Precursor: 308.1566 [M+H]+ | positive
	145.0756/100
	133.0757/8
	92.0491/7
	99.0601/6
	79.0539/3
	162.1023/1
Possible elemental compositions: C16H19F2N3O (-1.0 ppm), C11H17N9O2 (-3.9 ppm), C13H20F3N3O2 (-4.7 ppm); 13 CHNOPSFCl formulas within 5 ppm
Give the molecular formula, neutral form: C16H19F2N3O
Structure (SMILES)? C(Cc1nc2ccccc2[nH]1)NC(=O)C1CCCC(F)(F)C1
Instrument: Orbitrap ID-X
Collision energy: NCE 60
